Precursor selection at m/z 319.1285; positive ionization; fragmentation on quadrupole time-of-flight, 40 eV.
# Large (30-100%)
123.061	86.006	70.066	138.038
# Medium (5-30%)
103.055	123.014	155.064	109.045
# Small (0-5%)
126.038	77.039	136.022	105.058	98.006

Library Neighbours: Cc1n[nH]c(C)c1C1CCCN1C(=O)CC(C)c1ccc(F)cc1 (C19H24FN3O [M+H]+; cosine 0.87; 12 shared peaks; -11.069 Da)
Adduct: [M+H]+
Neutral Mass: 318.1202
Candidate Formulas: C14H20F2N2O2S (-0.4 ppm), C17H19FN2OS (+3.2 ppm), C9H23FN4O3S2 (+5.2 ppm), C11H24FO7P (-9.9 ppm); 56 CHNOPSFCl formulas within 10 ppm
Formula: C17H19FN2OS
Fragments: 138.038 C7H8NS+, 123.061 C8H8F+, 103.055 C8H7+, 86.006 C3H4NS+, 70.066 C4H8N+
Smiles: CC(CC(=O)N1CCCC1c1nccs1)c1ccc(F)cc1
